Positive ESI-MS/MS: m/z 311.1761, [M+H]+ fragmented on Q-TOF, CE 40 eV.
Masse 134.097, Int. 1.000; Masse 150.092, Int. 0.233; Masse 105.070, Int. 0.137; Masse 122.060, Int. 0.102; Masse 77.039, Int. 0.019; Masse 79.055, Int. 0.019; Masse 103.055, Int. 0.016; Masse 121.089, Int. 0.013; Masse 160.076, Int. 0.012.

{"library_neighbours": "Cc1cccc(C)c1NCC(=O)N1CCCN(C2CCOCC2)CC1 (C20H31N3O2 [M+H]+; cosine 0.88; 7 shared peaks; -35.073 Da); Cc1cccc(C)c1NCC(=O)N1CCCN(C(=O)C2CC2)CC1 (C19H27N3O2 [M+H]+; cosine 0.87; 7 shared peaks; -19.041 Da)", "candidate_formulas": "C19H22N2O2 (+2.2 ppm), C13H24F2N2O4 (-5.1 ppm), C11H27ClN6S (-5.9 ppm); 25 CHNOPSFCl formulas within 10 ppm", "formula": "C19H22N2O2", "fragments": "150.092 C9H12NO+; 134.097 C9H12N+; 122.060 C7H8NO+; 105.070 C8H9+", "smiles": "Cc1cccc(C)c1NCC(=O)N1CCCc2cccc(O)c21"}
